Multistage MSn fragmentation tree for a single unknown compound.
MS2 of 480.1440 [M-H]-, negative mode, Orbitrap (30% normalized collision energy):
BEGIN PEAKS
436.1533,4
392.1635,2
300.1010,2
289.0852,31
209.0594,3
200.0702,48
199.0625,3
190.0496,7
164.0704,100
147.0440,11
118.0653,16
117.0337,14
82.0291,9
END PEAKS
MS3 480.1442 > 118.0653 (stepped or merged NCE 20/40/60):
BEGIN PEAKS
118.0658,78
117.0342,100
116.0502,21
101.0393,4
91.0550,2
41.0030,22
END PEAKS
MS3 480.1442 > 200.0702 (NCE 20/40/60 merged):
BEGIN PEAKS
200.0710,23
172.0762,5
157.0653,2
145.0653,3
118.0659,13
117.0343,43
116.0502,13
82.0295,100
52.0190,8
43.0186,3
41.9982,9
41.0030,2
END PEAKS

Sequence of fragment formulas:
C29H22NO6- -(C21H14O6)-> C8H8N-
formula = C29H23NO6
smiles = Cc1c(CC(=O)NC(Cc2ccccc2)C(=O)O)c(=O)oc2cc3occ(-c4ccccc4)c3cc12
name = EiM07-29223
